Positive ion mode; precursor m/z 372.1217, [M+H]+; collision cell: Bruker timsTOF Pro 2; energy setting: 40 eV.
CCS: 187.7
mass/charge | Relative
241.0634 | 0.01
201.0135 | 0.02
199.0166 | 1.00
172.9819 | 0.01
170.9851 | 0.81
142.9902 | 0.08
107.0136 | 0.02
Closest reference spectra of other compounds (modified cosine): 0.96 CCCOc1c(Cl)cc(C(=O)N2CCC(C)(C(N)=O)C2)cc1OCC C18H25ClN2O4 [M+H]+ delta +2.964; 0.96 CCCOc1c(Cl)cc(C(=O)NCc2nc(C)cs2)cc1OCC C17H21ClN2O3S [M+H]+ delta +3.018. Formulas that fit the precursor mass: C17H22ClNO6 (+2.3 ppm), C15H21ClF3NO4 (+8.9 ppm), C17H19F2NO6 (-9.8 ppm); 108 CHNOPSFCl formulas within 10 ppm. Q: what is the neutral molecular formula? C17H22ClNO6. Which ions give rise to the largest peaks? 199.0166 C9H8ClO3+. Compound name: 4-(3-chloro-5-ethoxy-4-propoxybenzoyl)morpholine-3-carboxylic acid. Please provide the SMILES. CCCOc1c(Cl)cc(C(=O)N2CCOCC2C(=O)O)cc1OCC.
